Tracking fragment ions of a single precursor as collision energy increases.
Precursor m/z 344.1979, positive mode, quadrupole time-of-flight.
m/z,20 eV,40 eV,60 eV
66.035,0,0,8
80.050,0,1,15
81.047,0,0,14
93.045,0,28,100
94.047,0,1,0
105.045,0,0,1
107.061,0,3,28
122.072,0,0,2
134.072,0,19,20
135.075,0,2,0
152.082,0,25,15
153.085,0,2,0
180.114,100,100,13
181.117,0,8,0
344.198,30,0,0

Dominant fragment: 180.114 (C9H14N3O+) at low energy, 93.045 (C5H5N2+) at high energy.
1. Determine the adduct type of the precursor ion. [M+H]+
2. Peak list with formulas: 180.114 C9H14N3O+, 152.082 C7H10N3O+, 134.072 C7H8N3+, 107.061 C6H7N2+, 93.045 C5H5N2+, 80.050 C5H6N+
3. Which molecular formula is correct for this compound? C19H25N3O3
4. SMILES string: CCOCc1nc(C)cc(N2CC3(CCOCC3)C2c2ccco2)n1
